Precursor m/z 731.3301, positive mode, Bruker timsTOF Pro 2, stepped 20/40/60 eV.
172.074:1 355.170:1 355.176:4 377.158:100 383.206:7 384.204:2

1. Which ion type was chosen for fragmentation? [2M+Na]+
2. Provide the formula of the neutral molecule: C19H22N4O3
3. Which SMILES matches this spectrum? CCn1cc(C(=O)N2CC(C)OC(c3nnc(C)o3)C2)c2ccccc21
